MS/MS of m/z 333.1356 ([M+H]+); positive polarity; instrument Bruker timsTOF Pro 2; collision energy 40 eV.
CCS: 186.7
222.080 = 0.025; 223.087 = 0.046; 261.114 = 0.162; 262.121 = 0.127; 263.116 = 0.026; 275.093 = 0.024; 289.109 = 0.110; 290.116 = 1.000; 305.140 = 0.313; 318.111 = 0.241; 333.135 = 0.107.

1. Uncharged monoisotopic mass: 332.1273
2. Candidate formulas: C13H22Cl2N6 (+0.1 ppm), C16H17FN4O3 (-0.4 ppm), C17H21N2O3P (-2.0 ppm), C19H16N4O2 (+3.0 ppm), C9H20N10S2 (-9.2 ppm); 64 CHNOPSFCl formulas within 10 ppm
3. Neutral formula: C19H16N4O2
4. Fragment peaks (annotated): 318.111 C18H14N4O2+; 305.140 C18H17N4O+; 261.114 C16H13N4+
5. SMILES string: COc1cc2nc(-c3ccc(Oc4cnccn4)cc3)[nH]c2cc1C
